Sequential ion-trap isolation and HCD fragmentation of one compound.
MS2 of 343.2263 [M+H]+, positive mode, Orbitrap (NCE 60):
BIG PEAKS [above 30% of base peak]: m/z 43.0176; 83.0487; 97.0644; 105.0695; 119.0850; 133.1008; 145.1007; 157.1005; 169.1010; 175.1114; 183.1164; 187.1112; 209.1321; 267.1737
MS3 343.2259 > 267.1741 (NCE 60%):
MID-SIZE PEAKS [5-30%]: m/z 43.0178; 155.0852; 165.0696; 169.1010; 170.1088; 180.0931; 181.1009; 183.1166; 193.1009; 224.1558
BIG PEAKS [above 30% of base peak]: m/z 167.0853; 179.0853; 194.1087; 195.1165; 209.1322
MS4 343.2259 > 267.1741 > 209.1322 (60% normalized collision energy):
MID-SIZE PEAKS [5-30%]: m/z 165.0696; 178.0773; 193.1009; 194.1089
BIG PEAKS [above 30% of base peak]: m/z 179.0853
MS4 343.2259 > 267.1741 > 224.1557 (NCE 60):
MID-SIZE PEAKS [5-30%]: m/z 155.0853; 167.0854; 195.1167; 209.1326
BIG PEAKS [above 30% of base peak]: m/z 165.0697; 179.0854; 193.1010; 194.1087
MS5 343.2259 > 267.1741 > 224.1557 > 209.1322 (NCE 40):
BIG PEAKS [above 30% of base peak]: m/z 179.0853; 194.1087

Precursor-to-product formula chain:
C22H31O3+ -(C3H8O2)-> C19H23O+ -(C3H6O)-> C16H17+
C22H31O3+ -(C3H8O2)-> C19H23O+ -(C2H3O)-> C17H20+ -(CH3)-> C16H17+
1. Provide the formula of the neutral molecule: C22H30O3
2. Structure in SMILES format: CC(=O)C1(O)CCC2C3C=C(C)C4=CC(=O)CCC4(C)C3CCC21C
3. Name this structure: megestrol
